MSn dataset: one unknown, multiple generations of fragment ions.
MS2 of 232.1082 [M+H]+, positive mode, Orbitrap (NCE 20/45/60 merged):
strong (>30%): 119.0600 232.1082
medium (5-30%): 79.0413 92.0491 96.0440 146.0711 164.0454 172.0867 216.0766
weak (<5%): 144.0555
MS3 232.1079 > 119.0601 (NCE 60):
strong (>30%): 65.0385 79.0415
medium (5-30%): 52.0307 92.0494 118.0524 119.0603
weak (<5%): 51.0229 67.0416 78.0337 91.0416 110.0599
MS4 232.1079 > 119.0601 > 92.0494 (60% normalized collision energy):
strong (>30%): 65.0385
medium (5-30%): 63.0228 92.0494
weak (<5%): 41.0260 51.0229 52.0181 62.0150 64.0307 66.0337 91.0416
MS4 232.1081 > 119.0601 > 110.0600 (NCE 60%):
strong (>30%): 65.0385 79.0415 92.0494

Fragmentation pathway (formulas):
C12H14N3O2+ -(C5H7NO2)-> C7H7N2+ -(CHN)-> C6H6N+
1. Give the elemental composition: C12H13N3O2
2. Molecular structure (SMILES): CC(C)c1cc(C(=O)O)nn1-c1ccncc1
